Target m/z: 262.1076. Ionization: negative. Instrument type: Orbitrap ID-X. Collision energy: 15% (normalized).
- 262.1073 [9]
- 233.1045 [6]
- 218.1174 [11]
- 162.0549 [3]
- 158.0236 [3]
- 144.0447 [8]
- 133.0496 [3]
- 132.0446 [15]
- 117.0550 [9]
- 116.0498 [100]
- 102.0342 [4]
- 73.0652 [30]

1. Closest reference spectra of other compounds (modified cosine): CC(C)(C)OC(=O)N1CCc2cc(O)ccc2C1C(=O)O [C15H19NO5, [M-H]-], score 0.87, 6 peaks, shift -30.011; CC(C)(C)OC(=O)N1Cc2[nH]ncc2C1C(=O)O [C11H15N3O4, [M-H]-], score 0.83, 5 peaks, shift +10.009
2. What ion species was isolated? [M-H]-
3. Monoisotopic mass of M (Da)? 263.1158
4. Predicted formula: C14H17NO4
5. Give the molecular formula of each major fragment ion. 132.0446 C8H6NO-, 116.0498 C8H6N-, 73.0652 C4H9O-
6. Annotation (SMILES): CC(C)(C)OC(=O)N1Cc2ccccc2C1C(=O)O
